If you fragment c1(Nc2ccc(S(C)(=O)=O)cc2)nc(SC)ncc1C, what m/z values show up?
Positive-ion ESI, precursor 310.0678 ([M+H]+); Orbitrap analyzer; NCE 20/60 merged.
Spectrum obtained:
(74.006,54) | (158.084,120) | (216.059,80) C11H10N3S+ | (230.075,85) C12H12N3S+ | (231.082,374) C12H13N3S+ | (237.069,48) | (263.072,76) C12H13N3O2S+ | (310.068,999) C13H16N3O2S2+
